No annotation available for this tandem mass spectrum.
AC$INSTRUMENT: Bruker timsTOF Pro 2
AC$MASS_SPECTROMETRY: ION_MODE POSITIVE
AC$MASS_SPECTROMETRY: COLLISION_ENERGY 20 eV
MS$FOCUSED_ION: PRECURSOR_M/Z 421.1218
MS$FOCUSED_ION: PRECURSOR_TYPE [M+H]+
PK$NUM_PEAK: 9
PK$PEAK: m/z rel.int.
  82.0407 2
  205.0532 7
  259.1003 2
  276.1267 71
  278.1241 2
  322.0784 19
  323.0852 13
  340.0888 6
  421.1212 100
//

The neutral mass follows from [M+H]+ as 421.1218 - 1.0073 = 420.1145 Da.
10 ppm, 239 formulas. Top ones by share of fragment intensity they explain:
C17H19F3N2O7 +0.2 ppm, 100%
C15H16N8O7 +0.8 ppm, 100%
C18H21ClN6O2S +2.4 ppm, 100%
The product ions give C18H21ClN6O2S and C15H16N8O7 the same support; formula: C18H21ClN6O2S (+2.4 ppm, RDBE 11).
Explained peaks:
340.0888 C15H19ClN3O2S+, loss of C3H3N3
322.0784 C15H17ClN3OS+, loss of C3H5N3O
276.1267 C15H19ClN3+, loss of C3H3N3O2S
205.0532 C11H10ClN2+, loss of C7H12N4O2S
Substructures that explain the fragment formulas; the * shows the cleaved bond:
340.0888 *S(=O)(=O)N1Cc2cnn(-c3ccccc3Cl)c2CC(C)(C)C1
276.1267 *N1Cc2cnn(-c3ccccc3Cl)c2CC(C)(C)C1
205.0532 *Cc1cnn(-c2ccccc2Cl)c1C*
Identified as Cn1nncc1S(=O)(=O)N1Cc2cnn(-c3ccccc3Cl)c2CC(C)(C)C1 (molecular formula C18H21ClN6O2S).
